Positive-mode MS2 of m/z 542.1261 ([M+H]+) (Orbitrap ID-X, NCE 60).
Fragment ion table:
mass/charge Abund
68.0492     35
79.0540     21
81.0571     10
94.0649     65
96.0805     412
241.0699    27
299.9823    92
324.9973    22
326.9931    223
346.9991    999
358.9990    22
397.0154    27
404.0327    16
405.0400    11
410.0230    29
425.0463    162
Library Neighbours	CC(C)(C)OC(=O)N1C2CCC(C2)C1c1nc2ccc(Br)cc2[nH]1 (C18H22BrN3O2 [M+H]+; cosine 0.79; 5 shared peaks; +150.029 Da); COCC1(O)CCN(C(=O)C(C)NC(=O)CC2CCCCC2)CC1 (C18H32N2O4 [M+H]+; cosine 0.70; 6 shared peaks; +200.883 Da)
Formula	C27H26BrF2N3O2
Precursor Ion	C27H27BrF2N3O2+
Smiles	CC(C)(C)OC(=O)N1CC2(CC2)CC1c1ncc(-c2ccc3c(c2)C(F)(F)c2cc(Br)ccc2-3)[nH]1
